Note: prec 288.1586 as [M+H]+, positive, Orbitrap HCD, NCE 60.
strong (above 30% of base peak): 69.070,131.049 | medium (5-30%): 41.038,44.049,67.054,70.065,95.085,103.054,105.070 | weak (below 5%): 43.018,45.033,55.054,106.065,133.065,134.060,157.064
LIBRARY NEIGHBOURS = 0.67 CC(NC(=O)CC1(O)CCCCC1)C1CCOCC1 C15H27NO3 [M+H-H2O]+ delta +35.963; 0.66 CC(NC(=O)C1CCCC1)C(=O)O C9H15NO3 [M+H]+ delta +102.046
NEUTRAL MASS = 287.1521
FORMULA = C17H21NO3
SMILES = C1C(NC(=O)Cc2coc3ccccc23)CC(C)OC1C
